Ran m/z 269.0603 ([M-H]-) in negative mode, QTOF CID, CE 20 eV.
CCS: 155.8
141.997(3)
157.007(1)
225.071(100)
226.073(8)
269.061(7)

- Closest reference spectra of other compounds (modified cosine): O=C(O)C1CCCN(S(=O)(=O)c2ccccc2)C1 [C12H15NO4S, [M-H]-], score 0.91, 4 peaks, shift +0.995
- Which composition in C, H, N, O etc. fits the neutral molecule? C11H14N2O4S
- Main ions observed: 225.071 C10H13N2O2S-; 141.997 C5H4NO2S-
- What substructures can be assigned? carboxylic acid; sulfonamide; pyridine; piperidine
- Structure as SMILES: O=C(O)C1CCCN(S(=O)(=O)c2cccnc2)C1
